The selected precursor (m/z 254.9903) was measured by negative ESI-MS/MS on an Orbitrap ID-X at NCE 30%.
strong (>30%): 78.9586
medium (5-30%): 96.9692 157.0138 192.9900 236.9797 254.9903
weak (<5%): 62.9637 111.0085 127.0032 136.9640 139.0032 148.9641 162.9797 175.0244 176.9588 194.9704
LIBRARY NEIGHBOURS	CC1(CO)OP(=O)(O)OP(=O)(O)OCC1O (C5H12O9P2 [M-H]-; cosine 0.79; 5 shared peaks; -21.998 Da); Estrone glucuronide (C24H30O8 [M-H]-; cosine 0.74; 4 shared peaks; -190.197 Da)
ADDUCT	[M-H]-
FORMULA	C6H9O9P
PRECURSOR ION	C6H8O9P-
FRAGMENTS	236.9797 C6H6O8P-; 192.9900 C5H6O6P-; 176.9588 C4H2O6P-; 157.0138 C6H5O5-; 139.0032 C6H3O4-; 96.9692 H2O4P-; 78.9586 O3P-; 62.9637 O2P-
NEUTRAL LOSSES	H2O (water) to 236.9797, H3O4P (phosphoric acid) to 157.0138
DIAGNOSTIC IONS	96.9692 = dihydrogen phosphate, 78.9586 = metaphosphate
CLASS	Organoheterocyclic compounds > Dihydrofurans > Furanones
GROUPS	lactone; alcohol; phosphate
SMILES	OC(CO)C1OC(=O)C(OP(=O)(O)O)=C1O
NAME	L-Ascorbic acid 2-phosphate
